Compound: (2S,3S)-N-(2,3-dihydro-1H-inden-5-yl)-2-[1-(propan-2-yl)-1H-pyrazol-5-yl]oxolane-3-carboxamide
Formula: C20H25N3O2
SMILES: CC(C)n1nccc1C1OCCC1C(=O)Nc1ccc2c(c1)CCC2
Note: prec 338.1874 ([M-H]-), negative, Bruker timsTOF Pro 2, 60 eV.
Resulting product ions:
mass/charge | 67.0192 | 67.0303 | 106.0545 | 107.0617 | 129.0585 | 130.0662 | 132.0818
I | 6.0 | 4.3 | 4.8 | 31.8 | 6.1 | 46.4 | 100.0
ann | C4H3O- | C3H3N2- | C6H6N2- | C6H7N2- | C9H7N- | C9H8N- | C9H10N-
CCS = 189.0
